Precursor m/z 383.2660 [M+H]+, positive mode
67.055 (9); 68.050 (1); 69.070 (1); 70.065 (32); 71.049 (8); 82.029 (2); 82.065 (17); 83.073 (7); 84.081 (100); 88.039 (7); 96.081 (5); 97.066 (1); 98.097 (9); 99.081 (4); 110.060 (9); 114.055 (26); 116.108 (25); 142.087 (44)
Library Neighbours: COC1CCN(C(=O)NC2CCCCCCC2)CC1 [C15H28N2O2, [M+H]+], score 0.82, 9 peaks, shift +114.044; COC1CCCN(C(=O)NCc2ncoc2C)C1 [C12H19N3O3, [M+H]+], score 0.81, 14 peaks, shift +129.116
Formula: C19H34N4O4
Diagnostic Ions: 84.081 = tetrahydropyridinium (piperidine type)
Groups: methoxy; urea; piperidine
Smiles: COC1CCN(C(=O)NCC2(NC(=O)N3CCC(OC)CC3)CCC2)CC1
Instrument: Bruker timsTOF Pro 2
Collision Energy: 60 eV
Ccs: 200.9
